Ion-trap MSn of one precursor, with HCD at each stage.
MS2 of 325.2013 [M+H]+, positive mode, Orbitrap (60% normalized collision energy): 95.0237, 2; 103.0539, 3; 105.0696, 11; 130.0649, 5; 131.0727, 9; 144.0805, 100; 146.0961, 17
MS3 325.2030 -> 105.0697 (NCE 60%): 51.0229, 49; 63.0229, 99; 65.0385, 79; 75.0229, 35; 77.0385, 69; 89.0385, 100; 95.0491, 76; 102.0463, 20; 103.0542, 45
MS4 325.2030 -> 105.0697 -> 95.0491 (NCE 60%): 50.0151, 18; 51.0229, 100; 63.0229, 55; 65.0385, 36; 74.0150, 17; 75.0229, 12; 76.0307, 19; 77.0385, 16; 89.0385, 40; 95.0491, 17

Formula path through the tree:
C19H25N4O+ -(C11H16N4O)-> C8H9+
Question: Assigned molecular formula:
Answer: C19H24N4O
Question: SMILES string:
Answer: CN1Cc2ccccc2C(NC(=O)c2ccnn2C2CCCC2)C1
